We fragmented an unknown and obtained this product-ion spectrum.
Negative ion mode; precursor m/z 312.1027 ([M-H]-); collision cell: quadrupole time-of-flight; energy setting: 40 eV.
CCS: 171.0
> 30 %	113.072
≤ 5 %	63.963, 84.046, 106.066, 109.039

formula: C13H19N3O4S
smiles: O=C1CCC(CNS(=O)(=O)N2CCCC2c2ccco2)N1
